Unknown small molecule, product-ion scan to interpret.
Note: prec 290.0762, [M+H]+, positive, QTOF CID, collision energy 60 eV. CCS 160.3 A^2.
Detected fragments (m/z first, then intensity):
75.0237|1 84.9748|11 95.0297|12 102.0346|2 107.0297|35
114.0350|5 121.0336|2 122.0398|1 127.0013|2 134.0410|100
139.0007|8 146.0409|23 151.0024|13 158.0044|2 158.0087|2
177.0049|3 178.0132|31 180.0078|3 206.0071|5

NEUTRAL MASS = 289.0685
PRECURSOR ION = C14H13FN3OS+
FORMULA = C14H12FN3OS
RDBE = 10
GROUPS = amide; nitrile; benzene ring; thiazole; aryl fluoride
SMILES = CN(CCC#N)C(=O)c1csc(-c2ccccc2F)n1
